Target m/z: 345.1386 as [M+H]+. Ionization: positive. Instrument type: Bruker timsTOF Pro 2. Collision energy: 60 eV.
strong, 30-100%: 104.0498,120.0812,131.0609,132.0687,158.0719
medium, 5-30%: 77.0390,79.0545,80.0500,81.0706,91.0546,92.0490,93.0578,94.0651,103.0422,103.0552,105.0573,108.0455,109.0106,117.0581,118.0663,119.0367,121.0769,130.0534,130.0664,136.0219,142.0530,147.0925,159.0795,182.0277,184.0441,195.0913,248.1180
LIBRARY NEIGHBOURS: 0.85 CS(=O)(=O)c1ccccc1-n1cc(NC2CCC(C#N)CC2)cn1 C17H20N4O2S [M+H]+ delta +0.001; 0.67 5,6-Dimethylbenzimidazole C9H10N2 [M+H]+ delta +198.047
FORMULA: C17H20N4O2S
FRAGMENTS: 158.0719 C9H8N3+, 132.0687 C8H8N2+, 131.0609 C8H7N2+, 105.0573 C7H7N+, 104.0498 C7H6N+, 81.0706 C6H9+, 80.0500 C5H6N+, 77.0390 C6H5+
DIAGNOSTIC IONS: 77.0390 = phenyl
SMILES: CS(=O)(=O)c1ccccc1-n1cc(NC2CCCC(C#N)C2)cn1
